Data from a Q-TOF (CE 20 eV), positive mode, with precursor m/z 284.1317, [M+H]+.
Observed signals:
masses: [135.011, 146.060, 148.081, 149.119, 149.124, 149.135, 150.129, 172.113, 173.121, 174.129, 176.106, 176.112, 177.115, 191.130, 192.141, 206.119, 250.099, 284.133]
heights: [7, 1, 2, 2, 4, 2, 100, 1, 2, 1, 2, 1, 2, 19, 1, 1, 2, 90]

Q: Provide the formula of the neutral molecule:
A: C14H21NO3S
Q: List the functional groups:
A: amide, benzene ring
Q: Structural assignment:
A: CCS(=O)(=O)CC(=O)NCc1cccc(C(C)C)c1
